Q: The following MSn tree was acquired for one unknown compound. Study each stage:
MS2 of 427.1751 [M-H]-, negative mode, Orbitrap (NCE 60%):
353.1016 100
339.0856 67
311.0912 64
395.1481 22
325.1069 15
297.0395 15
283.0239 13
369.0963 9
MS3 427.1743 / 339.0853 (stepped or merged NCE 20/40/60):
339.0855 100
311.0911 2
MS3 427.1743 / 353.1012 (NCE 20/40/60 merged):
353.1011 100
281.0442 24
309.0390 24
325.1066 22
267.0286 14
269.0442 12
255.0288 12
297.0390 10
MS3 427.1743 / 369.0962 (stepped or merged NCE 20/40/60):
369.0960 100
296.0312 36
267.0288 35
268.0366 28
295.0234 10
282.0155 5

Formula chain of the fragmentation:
C24H27O7-, minus C5H12O gives C19H15O6-
C24H27O7-, minus C4H10O gives C20H17O6-
C24H27O7-, minus C4H10 gives C20H17O7-
Question: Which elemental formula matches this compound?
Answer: C24H28O7
Question: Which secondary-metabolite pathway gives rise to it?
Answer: Shikimates and Phenylpropanoids > Xanthones > Plant xanthones
Question: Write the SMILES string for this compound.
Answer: COc1c(O)cc2oc3cc(O)c(CC=C(C)C)c(O)c3c(=O)c2c1CCC(C)(C)O
Question: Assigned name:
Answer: Garcinone d
